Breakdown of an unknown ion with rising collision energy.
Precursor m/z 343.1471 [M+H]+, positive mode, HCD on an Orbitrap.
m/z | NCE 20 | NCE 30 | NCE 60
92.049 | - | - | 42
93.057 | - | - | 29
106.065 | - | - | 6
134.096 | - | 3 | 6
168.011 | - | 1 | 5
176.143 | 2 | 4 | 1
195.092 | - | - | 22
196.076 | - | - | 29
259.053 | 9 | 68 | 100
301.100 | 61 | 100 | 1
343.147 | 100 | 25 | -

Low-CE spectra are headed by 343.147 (C19H23N2O2S+); high-CE spectra are headed by 259.053 (C13H11N2O2S+).
Fragmentation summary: 301.100 C16H17N2O2S+, 259.053 C13H11N2O2S+
What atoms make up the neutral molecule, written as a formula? C19H22N2O2S
Resolved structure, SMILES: C(C)(C)c1cccc(C(C)C)c1NC1=NS(=O)(=O)c2ccccc21
